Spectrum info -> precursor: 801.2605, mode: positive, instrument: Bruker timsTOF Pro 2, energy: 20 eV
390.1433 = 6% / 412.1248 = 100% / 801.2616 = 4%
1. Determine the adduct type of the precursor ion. [2M+Na]+
2. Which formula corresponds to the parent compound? C20H18F3N3O2
3. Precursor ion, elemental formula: C40H36F6N6NaO4+
